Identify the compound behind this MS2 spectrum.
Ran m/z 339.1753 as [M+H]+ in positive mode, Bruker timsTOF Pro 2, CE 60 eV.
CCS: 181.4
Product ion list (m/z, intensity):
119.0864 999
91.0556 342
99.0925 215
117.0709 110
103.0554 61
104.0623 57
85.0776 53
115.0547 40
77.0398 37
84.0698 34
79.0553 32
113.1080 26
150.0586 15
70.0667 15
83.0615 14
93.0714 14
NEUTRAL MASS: 338.1664
PRECURSOR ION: C17H27N2O3S+
FORMULA: C17H26N2O3S
GROUPS: amide; tertiary amine; benzene ring; piperazine
SMILES: Cc1ccc(C)c(CC(=O)N2CCN(CCS(C)(=O)=O)CC2)c1
